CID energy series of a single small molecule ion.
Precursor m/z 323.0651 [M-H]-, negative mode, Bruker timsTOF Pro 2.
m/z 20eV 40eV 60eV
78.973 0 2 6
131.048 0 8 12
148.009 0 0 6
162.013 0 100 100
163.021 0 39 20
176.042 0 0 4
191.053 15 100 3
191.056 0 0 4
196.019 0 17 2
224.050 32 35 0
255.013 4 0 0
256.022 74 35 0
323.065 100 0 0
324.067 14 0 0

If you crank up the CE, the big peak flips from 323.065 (C13H15N4O2S2-) to 162.013 (C7H4N3S-).
1. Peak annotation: 256.022 C9H10N3O2S2-; 224.050 C9H10N3O2S-; 196.019 C7H6N3O2S-; 162.013 C7H4N3S-
2. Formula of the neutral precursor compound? C13H16N4O2S2
3. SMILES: CCn1c(SCCCC#N)nc2cc(S(N)(=O)=O)ccc21
